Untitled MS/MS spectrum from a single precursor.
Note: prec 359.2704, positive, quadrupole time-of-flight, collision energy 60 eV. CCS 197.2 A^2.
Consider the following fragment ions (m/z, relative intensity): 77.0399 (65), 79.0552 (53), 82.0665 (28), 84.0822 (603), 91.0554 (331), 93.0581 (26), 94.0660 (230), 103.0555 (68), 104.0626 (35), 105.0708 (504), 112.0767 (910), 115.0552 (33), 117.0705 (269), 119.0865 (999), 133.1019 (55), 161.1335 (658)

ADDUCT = [M+H]+
PRECURSOR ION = C22H35N2O2+
FORMULA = C22H34N2O2
SMILES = CCCNC(=O)C1CCN(C(=O)C(C)c2cccc(CC(C)C)c2)CC1
NAME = 1-{2-[3-(2-methylpropyl)phenyl]propanoyl}-N-propylpiperidine-4-carboxamide
